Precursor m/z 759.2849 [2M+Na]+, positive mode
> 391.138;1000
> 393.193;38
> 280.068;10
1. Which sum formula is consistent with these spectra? C19H20N4O4
2. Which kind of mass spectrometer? Bruker timsTOF Pro 2
3. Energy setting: 20 eV
4. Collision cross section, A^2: 277.2
